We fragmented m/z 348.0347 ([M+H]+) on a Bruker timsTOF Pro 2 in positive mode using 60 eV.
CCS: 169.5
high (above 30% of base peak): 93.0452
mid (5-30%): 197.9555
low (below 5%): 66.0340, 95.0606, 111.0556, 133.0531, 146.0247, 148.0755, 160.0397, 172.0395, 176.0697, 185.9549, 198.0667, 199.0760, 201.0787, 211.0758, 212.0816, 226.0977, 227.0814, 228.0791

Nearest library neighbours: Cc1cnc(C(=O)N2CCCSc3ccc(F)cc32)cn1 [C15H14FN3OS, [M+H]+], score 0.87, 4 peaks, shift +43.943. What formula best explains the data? C15H14BrN3O2. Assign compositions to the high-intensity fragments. 197.9555 C7H5BrNO+, 172.0395 C10H6NO2+, 93.0452 C5H5N2+. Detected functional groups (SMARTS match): amide; benzene ring; aryl bromide. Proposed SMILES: Cc1cnc(C(=O)N2CC(C)Oc3ccc(Br)cc32)cn1.
